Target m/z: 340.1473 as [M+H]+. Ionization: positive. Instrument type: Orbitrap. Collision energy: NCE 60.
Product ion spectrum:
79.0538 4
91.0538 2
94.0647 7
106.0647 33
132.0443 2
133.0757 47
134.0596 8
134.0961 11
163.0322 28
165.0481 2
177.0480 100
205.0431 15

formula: C19H21N3OS
smiles: Cc1cccc2[nH]c(SCC(=O)N(c3ccccc3)C(C)C)nc12
